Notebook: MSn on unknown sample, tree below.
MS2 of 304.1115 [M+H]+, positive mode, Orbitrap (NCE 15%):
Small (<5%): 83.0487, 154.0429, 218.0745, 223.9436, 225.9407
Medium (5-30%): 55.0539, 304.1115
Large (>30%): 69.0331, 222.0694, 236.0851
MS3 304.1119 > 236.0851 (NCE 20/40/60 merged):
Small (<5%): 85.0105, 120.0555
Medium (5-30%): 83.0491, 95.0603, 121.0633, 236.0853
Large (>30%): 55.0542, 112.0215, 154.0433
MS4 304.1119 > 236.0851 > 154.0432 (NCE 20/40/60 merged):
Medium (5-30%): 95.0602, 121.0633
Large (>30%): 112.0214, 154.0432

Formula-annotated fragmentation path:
C15H18N3O2S+ -(C4H4O)-> C11H14N3OS+ -(C5H6O)-> C6H8N3S+
- Elemental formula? C15H17N3O2S
- Structure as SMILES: c1c(-c2nnc(C3CC3)o2)sc(C)c1NC(=O)C1CCC1
- Name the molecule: N-[5-(5-CYCLOPROPYL-1,3,4-OXADIAZOL-2-YL)-2-METHYLTHIOPHEN-3-YL]CYCLOBUTANECARBOXAMIDE
